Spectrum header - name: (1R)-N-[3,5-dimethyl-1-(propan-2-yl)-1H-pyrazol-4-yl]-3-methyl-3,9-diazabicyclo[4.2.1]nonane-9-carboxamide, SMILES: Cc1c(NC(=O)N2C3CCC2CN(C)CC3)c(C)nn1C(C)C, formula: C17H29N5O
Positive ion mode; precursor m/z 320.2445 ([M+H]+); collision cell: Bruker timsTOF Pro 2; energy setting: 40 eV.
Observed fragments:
81.070 6 C6H9+; 82.066 3 C5H8N+; 84.081 4 C5H10N+; 98.097 5 C6H12N+; 110.072 3 C5H8N3+; 124.113 3 C8H14N+; 138.067 11 C6H8N3O+; 139.087 100 C7H11N2O+; 141.139 15 C8H17N2+; 152.119 3 C8H14N3+; 167.118 43 C9H15N2O+; 180.114 4 C9H14N3O+
